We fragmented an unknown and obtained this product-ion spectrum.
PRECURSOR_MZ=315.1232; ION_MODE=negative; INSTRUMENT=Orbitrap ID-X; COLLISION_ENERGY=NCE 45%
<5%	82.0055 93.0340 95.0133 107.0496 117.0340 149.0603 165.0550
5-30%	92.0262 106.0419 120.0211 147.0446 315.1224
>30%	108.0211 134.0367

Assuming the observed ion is [M-H]-, M is 315.1232 + 1.0073 = 316.1305 Da.
Of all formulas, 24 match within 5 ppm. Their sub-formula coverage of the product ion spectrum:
C13H21ClN4O3 +0.8 ppm, 100%
C16H22F2O2S -1.2 ppm, 100%
C12H21N4O4P +1.4 ppm, 100%
C18H20O5 -1.9 ppm, 100%
C11H17FN6O4 +3.0 ppm, 100%
Fragment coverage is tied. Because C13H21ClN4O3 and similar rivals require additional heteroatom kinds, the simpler C18H20O5 is chosen (-1.9 ppm; RDBE 9).
Observed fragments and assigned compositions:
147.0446 C9H7O2-, loss of C9H12O3
134.0367 C8H6O2-, loss of C10H13O3
120.0211 C7H4O2-, loss of C11H15O3
106.0419 C7H6O-, loss of C11H13O4
92.0262 C6H4O-, loss of C12H15O4
The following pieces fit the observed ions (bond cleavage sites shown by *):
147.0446 *CCC(=O)c1ccc(O)cc1
134.0367 *CC(=O)c1ccc(O)cc1
120.0211 *C(=O)c1ccc(O)cc1
106.0419 *C(=O)c1ccc(*)cc1
Anyone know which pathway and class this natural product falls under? Shikimates and Phenylpropanoids > Flavonoids > Chalcones
Reported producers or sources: Garcinia dulcis
Identified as Loureirin B (C18H20O5); SMILES: COc1cc(OC)c(CCC(=O)c2ccc(O)cc2)c(OC)c1
